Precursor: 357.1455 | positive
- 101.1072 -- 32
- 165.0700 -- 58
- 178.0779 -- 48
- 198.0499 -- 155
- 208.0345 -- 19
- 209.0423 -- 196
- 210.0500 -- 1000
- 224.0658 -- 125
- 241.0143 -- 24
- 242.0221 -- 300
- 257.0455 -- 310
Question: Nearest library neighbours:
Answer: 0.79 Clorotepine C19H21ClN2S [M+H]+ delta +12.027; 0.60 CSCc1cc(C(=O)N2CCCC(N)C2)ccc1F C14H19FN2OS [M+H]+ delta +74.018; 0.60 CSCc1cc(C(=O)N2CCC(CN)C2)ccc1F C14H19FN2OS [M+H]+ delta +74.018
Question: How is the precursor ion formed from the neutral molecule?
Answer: [M+H]+
Question: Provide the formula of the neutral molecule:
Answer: C20H24N2S2
Question: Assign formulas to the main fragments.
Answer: 257.0455 C15H13S2+, 242.0221 C14H10S2+, 210.0500 C14H10S+, 209.0423 C14H9S+, 198.0499 C13H10S+
Question: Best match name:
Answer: methiothepin
Question: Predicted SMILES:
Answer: CSc1ccc2c(c1)C(N1CCN(C)CC1)Cc1ccccc1S2
Question: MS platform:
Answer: Orbitrap ID-X
Question: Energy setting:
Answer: 60% (normalized)
